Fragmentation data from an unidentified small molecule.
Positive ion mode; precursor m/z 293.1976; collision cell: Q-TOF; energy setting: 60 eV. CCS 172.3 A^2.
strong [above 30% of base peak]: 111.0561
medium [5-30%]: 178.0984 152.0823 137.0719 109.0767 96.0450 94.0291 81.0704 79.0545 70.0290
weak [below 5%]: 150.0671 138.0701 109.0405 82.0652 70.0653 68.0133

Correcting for [M+H]+, the parent compound comes out at 293.1976 - 1.0073 = 292.1903 Da.
We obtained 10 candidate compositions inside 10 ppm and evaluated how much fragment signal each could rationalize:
C8H24N10S -1.0 ppm, 20%
C15H24N4O2 +1.4 ppm, 89%
C8H21FN10O +6.6 ppm, 83%
C13H23F3N4 +9.7 ppm, 27%
Fragment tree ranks C15H24N4O2 first (+1.4 ppm, RDBE 6).
Interpretation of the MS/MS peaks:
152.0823 C7H10N3O+, loss of C8H15NO
137.0719 C7H9N2O+, loss of C8H16N2O
111.0561 C5H7N2O+, loss of C10H18N2O
109.0767 C6H9N2+, loss of C9H16N2O2
96.0450 C5H6NO+, loss of C10H19N3O
Fragmentation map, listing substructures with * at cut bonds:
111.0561 *c1cc(OC)ncn1
109.0767 *CCN1CCN(*)CC1
The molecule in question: 4-methoxy-6-{4-[2-(oxolan-2-yl)ethyl]piperazin-1-yl}pyrimidine (C15H24N4O2), SMILES COc1cc(N2CCN(CCC3CCCO3)CC2)ncn1.
